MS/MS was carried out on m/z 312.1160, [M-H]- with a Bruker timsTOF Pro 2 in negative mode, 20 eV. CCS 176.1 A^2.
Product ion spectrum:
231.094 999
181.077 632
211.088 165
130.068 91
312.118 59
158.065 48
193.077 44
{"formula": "C17H16FN3O2", "groups": "amide, benzene ring, pyrazole, aryl fluoride, alkyne", "smiles": "C#CCNC(=O)C1CCOC1c1cnn(-c2ccccc2F)c1"}
